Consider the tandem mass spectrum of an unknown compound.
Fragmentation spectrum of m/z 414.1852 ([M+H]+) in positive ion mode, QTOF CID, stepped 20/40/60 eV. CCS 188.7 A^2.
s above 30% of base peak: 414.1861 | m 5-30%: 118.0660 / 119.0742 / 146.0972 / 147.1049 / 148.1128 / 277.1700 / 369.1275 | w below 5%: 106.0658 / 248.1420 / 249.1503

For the [M+H]+ case the neutral comes to 414.1852 - 1.0073 = 413.1779 Da.
Candidates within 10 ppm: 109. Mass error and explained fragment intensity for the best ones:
C15H27N9OS2 -0.2 ppm, 100%
C22H25ClFN5 -0.8 ppm, 100%
C22H27N3O3S +1.5 ppm, 100%
Fragment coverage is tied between C22H27N3O3S and C15H27N9OS2; the assignment is C22H27N3O3S (+1.5 ppm, RDBE 11).
Fragment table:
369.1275 C20H21N2O3S+, loss of dimethylamine or ethylamine (C2H7N)
277.1700 C19H21N2+, loss of C3H7NO3S
148.1128 C10H14N+, loss of C12H14N2O3S
147.1049 C10H13N+, loss of C12H15N2O3S
146.0972 C10H12N+, loss of C12H16N2O3S
119.0742 C8H9N+, loss of C14H19N2O3S
118.0660 C8H8N+, loss of C14H20N2O3S
Bond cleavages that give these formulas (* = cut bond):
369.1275 *S(=O)(=O)c1cccc2c1CCN(C(=O)C1(c3cccnc3)CCCC1)C2
148.1128 *C1(c2cccnc2)CCCC1
147.1049 *C1(c2cccnc2)CCCC1
146.0972 *C1(c2cccnc2)CCCC1
All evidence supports C22H27N3O3S with the connectivity CN(C)S(=O)(=O)c1cccc2c1CCN(C(=O)C1(c3cccnc3)CCCC1)C2.
